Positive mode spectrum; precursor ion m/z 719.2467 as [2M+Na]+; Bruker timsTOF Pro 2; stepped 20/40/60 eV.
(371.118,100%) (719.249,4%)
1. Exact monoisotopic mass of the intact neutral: 348.1285
2. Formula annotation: C18H18F2N2O3
